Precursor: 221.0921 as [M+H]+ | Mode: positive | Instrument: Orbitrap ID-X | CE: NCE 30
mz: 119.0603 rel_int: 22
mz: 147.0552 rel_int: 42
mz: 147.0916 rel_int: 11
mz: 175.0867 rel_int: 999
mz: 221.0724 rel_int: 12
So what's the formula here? C11H12N2O3
Calculated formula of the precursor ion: C11H13N2O3+
Connectivity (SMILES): c12ccccc1n(CC)c(=O)n2CC(=O)O
